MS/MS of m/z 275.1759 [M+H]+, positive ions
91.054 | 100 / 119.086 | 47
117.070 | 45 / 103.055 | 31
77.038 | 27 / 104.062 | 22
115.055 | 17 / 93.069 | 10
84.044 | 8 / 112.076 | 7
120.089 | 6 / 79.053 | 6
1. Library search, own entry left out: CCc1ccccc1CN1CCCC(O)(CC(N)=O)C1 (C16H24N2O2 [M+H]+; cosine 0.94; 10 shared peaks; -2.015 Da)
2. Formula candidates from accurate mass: C9H22N8S (-0.7 ppm), C16H22N2O2 (+1.8 ppm), C9H19FN8O (+7.4 ppm); 8 CHNOPSFCl formulas within 10 ppm
3. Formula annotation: C16H22N2O2
4. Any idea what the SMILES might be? C(Cc1cccc(C)c1)NC(=O)C1CC(=O)N(CC)C1
5. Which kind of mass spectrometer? Bruker timsTOF Pro 2
6. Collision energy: 60 eV
7. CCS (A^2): 159.9
